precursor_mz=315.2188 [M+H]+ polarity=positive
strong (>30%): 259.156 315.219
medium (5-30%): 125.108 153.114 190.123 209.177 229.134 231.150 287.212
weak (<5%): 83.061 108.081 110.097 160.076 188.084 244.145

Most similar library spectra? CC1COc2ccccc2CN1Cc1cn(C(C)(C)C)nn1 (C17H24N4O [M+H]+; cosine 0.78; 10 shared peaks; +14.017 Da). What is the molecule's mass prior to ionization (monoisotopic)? 314.2107. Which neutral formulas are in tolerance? C15H27FN4O2 (-0.9 ppm), C10H28ClFN8 (+1.8 ppm), C18H26N4O (+2.7 ppm), C8H27FN10S (-3.1 ppm), C11H23FN10 (+7.7 ppm); 13 CHNOPSFCl formulas within 10 ppm. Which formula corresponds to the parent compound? C18H26N4O. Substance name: 4-[(1-tert-butyl-1H-1,2,3-triazol-4-yl)methyl]-2,2-dimethyl-2,3,4,5-tetrahydro-1,4-benzoxazepine. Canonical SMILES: c1ccc2c(c1)OC(C)(C)CN(Cc1cn(C(C)(C)C)nn1)C2. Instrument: Bruker timsTOF Pro 2. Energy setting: 20 eV. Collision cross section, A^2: 180.1.
